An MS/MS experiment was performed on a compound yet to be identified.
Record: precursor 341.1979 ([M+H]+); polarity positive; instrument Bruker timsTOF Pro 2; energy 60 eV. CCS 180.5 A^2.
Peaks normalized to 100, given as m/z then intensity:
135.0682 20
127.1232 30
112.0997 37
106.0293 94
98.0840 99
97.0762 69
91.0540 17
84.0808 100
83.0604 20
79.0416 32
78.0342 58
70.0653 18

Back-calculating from [M+H]+, 341.1979 - 1.0073 yields a neutral mass of 340.1906 Da.
Candidates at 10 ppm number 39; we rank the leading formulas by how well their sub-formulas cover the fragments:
C12H24N10S 0.0 ppm, 100%
C16H25FN4O3 -1.3 ppm, 100%
C19H24N4O2 +2.1 ppm, 100%
C14H25ClN8 +4.6 ppm, 100%
Candidates C19H24N4O2 and C12H24N10S explain the spectrum equally; C19H24N4O2 is correct (+2.1 ppm, RDBE 10).
Proposed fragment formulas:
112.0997 C6H12N2+, loss of C13H13N2O2
106.0293 C6H4NO+, loss of C13H21N3O
98.0840 C5H10N2+, loss of C14H15N2O2
97.0762 C5H9N2+, loss of C14H16N2O2
84.0808 C5H10N+, loss of C14H15N3O2
79.0416 C5H5N+, loss of C14H20N3O2
78.0342 C5H4N+, loss of C14H21N3O2
Annotation: C1CN(CCOc2ccc(NC(=O)c3ccncc3)cc2)CCN1C, C19H24N4O2
